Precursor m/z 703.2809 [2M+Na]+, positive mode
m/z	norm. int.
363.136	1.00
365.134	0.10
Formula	C16H24N2O4S
Precursor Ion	C32H48N4NaO8S2+
Rdbe	6
Instrument	Bruker timsTOF Pro 2
Collision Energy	stepped 20/40/60 eV
Ccs	255.1
